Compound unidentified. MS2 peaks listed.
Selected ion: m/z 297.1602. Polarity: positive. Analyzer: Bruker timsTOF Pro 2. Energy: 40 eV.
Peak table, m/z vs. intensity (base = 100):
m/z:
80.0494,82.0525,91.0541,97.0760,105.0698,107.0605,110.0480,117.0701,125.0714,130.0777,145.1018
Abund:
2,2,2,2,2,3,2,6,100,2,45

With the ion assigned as [M+H]+, the free molecule has mass 297.1602 - 1.0073 = 296.1529.
At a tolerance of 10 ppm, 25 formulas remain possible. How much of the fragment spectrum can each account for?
C18H20N2O2 +1.5 ppm, 100%
C15H21FN2O3 -2.4 ppm, 100%
C11H17FN8O +6.7 ppm, 100%
C15H24N2O2S -9.9 ppm, 100%
Equal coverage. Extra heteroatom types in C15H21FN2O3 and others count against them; C18H20N2O2 stands (+1.5 ppm, RDBE 10).
Sub-formulas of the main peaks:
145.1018 C11H13+, loss of C7H8N2O2
125.0714 C6H9N2O+, loss of C12H12O
117.0701 C9H9+, loss of C9H12N2O2
Pretty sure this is Cn1cccc(NC(=O)Cc2ccc3c(c2)CCCC3)c1=O - formula checks out as C18H20N2O2.
